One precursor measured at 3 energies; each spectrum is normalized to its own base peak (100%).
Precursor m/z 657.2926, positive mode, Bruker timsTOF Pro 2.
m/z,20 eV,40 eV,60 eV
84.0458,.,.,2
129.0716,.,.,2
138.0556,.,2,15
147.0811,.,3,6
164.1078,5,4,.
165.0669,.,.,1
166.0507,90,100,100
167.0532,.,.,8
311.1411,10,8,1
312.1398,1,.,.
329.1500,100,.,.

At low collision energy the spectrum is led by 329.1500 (C18H21N2O4+); at high energy, 166.0507 (C8H8NO3+) takes over.
Q: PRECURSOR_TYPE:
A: [2M+H]+
Q: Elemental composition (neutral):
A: C18H20N2O4
Q: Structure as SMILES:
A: Cc1cc(O)cc(=O)n1CC(=O)NC1c2ccccc2CCC1O
